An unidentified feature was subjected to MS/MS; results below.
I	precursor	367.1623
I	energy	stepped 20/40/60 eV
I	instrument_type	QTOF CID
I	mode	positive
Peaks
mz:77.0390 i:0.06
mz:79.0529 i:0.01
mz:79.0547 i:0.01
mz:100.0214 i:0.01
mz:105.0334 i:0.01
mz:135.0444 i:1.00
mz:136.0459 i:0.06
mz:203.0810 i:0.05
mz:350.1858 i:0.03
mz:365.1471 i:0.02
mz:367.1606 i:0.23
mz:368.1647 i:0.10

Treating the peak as [M+Na]+ leaves a neutral of 367.1623 - 22.9892 = 344.1731 Da.
Of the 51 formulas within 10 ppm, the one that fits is C19H24N2O4 (-1.5 ppm, RDBE 9).
Major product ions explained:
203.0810 C11H11N2O2+, loss of C8H13NaO2
135.0444 C8H7O2+, loss of C11H17N2NaO2
77.0390 C6H5+, loss of C13H19N2NaO4; phenyl
The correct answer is 1-[1-(1,3-dioxaindan-5-yl)cyclohexanecarbonyl]-1,4-diazepan-5-one, C19H24N2O4, SMILES O=C1CCN(C(=O)C2(c3ccc4c(c3)OCO4)CCCCC2)CCN1.
